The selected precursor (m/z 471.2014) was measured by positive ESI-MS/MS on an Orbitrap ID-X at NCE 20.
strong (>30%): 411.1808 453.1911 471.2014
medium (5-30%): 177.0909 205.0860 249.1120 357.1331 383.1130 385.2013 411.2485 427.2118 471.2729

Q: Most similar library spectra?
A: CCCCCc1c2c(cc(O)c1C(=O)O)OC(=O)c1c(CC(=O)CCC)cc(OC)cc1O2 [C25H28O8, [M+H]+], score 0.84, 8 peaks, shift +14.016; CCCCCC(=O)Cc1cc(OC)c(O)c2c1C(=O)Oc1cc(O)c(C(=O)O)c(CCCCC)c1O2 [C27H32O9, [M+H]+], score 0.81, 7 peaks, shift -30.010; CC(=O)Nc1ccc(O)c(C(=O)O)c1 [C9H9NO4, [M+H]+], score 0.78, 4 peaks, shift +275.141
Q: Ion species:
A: [M+H]+
Q: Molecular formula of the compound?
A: C26H30O8
Q: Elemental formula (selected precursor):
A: C26H31O8+
Q: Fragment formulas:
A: 453.1911 C26H29O7+, 427.2118 C25H31O6+, 411.1808 C24H27O6+, 385.2013 C23H29O5+, 383.1130 C21H19O7+
Q: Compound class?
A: Phenylpropanoids and polyketides / Depsides and depsidones
Q: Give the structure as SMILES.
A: CCCCCC(=O)Cc1cc(O)cc2c1C(=O)Oc1cc(O)c(C(=O)O)c(CCCCC)c1O2
Q: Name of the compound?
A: Physodic acid
Q: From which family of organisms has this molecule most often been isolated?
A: Parmeliaceae
